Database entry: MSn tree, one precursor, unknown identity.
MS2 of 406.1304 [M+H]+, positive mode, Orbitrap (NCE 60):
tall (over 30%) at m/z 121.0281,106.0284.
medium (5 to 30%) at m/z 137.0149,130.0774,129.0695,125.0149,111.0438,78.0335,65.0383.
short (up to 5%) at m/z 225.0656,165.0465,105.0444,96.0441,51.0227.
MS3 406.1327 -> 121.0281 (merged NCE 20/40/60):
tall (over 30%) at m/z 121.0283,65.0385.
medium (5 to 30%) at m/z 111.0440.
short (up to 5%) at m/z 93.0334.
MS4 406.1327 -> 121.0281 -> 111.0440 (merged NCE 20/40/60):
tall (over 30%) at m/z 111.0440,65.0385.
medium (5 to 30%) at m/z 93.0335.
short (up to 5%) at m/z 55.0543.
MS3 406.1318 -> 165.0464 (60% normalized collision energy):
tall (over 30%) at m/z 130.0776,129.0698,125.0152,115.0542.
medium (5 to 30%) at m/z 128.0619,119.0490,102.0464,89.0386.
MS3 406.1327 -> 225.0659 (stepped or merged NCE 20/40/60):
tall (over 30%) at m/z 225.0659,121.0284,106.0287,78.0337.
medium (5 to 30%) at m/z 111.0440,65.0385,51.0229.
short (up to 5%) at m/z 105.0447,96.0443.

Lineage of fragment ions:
C23H21ClN3O2+ -(C13H11N3O2)-> C10H10Cl+
C23H21ClN3O2+ -(C10H12ClN)-> C13H9N2O2+
Formula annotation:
C23H20ClN3O2
Which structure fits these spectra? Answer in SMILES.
O=C(NCC1(c2ccc(Cl)cc2)CC1)c1ccc(NC(=O)c2ccncc2)cc1
